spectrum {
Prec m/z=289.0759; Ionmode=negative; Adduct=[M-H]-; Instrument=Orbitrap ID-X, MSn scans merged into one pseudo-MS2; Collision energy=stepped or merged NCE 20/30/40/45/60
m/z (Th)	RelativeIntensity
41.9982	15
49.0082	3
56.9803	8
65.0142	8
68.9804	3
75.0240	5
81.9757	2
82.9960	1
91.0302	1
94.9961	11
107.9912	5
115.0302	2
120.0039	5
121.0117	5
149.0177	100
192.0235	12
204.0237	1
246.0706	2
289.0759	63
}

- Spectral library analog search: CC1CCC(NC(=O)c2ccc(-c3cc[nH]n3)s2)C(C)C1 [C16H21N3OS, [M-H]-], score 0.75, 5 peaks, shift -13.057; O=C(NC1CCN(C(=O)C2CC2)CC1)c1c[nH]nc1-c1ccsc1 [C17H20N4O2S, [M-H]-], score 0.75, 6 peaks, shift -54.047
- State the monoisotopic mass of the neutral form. 290.0837
- Formula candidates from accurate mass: C13H14N4O2S (-2.0 ppm), C7H13F3N4O5 (-2.2 ppm), C11H8F2N8 (-2.8 ppm), C8H17F2N2O5P (-3.9 ppm), C9H17ClF2N2O4 (-4.5 ppm); 22 CHNOPSFCl formulas within 5 ppm
- Which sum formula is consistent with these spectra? C13H14N4O2S
- Note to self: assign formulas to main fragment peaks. 192.0235 C8H6N3OS-, 149.0177 C7H5N2S-, 41.9982 CNO-
- Structurally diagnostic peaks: 41.9982 = cyanate
- rdbe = 9
- Identify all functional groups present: amide, pyrrolidine, thiophene, pyrazole
- Translate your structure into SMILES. NC(=O)C1CCN(C(=O)c2cc(-c3cccs3)[nH]n2)C1
